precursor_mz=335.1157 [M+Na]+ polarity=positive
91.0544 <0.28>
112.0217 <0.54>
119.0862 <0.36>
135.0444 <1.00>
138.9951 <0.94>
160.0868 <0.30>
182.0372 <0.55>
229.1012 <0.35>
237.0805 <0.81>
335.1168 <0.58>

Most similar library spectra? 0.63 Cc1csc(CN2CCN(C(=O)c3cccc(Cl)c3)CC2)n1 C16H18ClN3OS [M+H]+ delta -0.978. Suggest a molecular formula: C13H20N4O3S. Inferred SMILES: Cc1nnc(CN2CCOC(C(=O)N3CCSCC3)C2)o1. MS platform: Orbitrap ID-X. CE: NCE 45.
